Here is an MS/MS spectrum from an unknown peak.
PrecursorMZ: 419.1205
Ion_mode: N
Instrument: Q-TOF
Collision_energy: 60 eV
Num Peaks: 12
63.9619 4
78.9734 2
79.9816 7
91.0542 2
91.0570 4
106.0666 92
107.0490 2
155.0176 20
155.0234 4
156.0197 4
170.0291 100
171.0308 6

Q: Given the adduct [M-H]-, what is the neutral mass? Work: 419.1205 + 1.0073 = 420.1278 Da.
216 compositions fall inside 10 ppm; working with C21H25ClN2O3S (+0.8 ppm; RDBE 10).
Top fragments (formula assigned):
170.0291 C7H8NO2S-, loss of C14H16ClNO
155.0176 C7H7O2S-, loss of C14H17ClN2O
106.0666 C7H8N-, loss of C14H16ClNO3S
79.9816 H2NO2S-, loss of C21H22ClNO
63.9619 O2S-, loss of C21H24ClN2O
Which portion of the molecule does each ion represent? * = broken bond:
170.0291 *N(*)S(=O)(=O)c1ccc(C)cc1
155.0176 *S(=O)(=O)c1ccc(C)cc1
The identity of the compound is Cc1ccc(S(=O)(=O)N2CCC(C(=O)NC(C)c3ccc(Cl)cc3)CC2)cc1, formula C21H25ClN2O3S.
